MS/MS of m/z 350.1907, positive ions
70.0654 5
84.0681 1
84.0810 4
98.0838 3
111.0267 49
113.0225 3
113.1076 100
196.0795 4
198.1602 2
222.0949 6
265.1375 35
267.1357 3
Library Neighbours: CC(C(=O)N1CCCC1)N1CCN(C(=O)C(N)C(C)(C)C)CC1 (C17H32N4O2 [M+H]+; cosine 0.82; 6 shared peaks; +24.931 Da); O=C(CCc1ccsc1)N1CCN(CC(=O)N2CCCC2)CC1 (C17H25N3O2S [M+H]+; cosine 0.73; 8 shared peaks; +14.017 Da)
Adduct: [M+H]+
Formula: C18H27N3O2S
Fragments: 265.1375 C14H21N2OS+; 222.0949 C12H16NOS+; 196.0795 C10H14NOS+; 113.1076 C6H13N2+; 111.0267 C6H7S+; 84.0810 C5H10N+; 70.0654 C4H8N+
Smiles: Cc1ccc(CCC(=O)N2CCN(C(C)C(=O)NC3CC3)CC2)s1
Instrument: Bruker timsTOF Pro 2
Collision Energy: 40 eV
Ccs: 183.4
